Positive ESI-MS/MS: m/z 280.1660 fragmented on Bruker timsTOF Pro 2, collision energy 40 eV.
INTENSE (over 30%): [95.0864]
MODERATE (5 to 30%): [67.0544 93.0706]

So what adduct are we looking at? [M+H]+. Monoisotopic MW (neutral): 279.1583. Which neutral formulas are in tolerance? C14H21N3O3 (+1.5 ppm), C12H23F2N3S (+2.3 ppm), C13H26ClNO3 (-5.0 ppm); 10 CHNOPSFCl formulas within 10 ppm. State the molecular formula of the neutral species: C14H21N3O3. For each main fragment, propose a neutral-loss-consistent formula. 95.0864 C7H11+, 93.0706 C7H9+, 67.0544 C5H7+. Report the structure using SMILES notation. COCCC1(C(=O)Nc2nccn(C)c2=O)CCCC1. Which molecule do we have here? 1-(2-methoxyethyl)-N-(4-methyl-3-oxo-3,4-dihydropyrazin-2-yl)cyclopentane-1-carboxamide.
